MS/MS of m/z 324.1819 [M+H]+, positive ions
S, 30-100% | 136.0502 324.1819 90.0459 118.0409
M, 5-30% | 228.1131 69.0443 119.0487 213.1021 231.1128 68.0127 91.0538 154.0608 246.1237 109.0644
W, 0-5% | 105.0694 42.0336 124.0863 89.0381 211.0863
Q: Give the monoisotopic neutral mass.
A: 323.1746
Q: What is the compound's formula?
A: C18H21N5O
Q: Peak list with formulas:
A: 228.1131 C13H14N3O+, 136.0502 C6H6N3O+, 90.0459 C7H6+
Q: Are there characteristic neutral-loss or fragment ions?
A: 91.0538 = benzyl/tropylium
Q: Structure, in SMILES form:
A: Cc1cc(C)n(Cc2cccc(C(=O)Nc3c(C)n[nH]c3C)c2)n1
Q: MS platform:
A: Orbitrap ID-X
Q: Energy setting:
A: merged NCE 20/30/60
